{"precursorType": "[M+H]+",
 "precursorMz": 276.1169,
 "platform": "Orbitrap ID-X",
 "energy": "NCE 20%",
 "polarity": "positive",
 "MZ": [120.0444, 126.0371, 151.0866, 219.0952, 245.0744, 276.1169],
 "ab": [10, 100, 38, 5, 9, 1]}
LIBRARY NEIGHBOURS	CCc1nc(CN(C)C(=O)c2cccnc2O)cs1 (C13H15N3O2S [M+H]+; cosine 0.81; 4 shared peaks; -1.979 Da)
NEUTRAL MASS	275.1092
FORMULA	C14H17N3OS
FRAGMENTS	151.0866 C8H11N2O+, 126.0371 C6H8NS+, 120.0444 C7H6NO+
SMILES	CNC(=O)c1ccc(NCc2nc(C)c(C)s2)cc1
